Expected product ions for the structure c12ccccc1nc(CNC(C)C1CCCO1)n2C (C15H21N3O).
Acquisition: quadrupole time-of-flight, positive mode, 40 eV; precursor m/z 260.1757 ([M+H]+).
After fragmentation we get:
84.0814:8 | 92.0499:12 | 99.0810:5 | 118.0653:3 | 128.0501:4 | 128.1074:7 | 133.0764:81 | 145.0763:100
CCS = 158.5
